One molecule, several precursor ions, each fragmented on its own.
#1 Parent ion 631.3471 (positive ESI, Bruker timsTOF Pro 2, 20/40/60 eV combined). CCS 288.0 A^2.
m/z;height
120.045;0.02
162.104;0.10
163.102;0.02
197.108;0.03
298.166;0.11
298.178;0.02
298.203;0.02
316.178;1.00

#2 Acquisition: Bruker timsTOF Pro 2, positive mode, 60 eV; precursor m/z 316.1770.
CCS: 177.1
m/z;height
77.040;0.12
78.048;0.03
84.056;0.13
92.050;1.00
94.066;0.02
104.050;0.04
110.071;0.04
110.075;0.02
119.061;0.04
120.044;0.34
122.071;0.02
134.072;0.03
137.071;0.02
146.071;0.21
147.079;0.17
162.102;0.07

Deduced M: 315.1699 from 631.3471 as [2M+H]+, 315.1697 from 316.1770 as [M+H]+.
Formula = C16H21N5O2
Fragments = from the [M+H]+ precursor, 146.071 C8H8N3+; 120.044 C7H6NO+; 92.050 C6H6N+; 84.056 C3H6N3+; 77.040 C6H5+
Smiles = n1(C)cnnc1C1CC(O)C(CNC(=O)c2ccc(C)nc2)C1
